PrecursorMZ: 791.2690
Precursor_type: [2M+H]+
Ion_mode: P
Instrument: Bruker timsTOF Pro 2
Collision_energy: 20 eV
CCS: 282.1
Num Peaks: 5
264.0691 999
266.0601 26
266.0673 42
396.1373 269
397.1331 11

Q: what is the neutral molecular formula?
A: C21H21N3O3S
Q: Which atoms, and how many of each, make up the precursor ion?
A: C42H43N6O6S2+
Q: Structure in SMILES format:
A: CCOc1ccc(C(=O)N2CSCC2C(=O)Nc2ccc3[nH]ccc3c2)cc1
